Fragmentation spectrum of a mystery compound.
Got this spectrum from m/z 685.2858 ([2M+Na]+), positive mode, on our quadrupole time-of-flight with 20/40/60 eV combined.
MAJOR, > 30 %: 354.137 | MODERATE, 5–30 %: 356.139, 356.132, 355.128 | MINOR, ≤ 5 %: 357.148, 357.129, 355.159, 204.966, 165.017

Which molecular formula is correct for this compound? C16H21N5OS. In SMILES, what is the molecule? CC(Sc1nc(N)cc(N)n1)C(=O)NCC(C)c1ccccc1.
